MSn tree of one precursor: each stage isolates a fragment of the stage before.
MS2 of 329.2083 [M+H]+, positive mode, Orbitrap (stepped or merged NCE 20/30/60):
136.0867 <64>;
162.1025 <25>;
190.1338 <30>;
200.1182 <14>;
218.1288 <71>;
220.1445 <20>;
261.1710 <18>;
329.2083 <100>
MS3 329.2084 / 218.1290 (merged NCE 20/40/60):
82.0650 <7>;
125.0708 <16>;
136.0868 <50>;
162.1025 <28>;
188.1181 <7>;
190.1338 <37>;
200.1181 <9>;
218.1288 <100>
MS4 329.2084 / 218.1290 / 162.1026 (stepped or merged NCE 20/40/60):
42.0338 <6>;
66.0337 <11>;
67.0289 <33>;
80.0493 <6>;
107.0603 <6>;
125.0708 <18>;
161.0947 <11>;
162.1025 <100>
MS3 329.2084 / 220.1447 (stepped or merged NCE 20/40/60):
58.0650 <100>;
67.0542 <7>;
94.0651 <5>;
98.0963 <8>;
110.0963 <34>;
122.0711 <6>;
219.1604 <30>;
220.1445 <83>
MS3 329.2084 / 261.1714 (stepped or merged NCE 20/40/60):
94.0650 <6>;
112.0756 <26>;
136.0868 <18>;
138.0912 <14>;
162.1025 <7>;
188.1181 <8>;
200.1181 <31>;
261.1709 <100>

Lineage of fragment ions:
C17H25N6O+, minus C5H9N3 gives C12H16N3O+, minus C3H4O gives C9H12N3+
C17H25N6O+, minus C5H7N3 gives C12H18N3O+
C17H25N6O+, minus C3H4N2 gives C14H21N4O+
Which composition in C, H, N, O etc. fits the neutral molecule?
C17H24N6O
Annotation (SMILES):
Cc1cc(C)nc(N2CCC(C(=O)NCCn3cccn3)CC2)n1
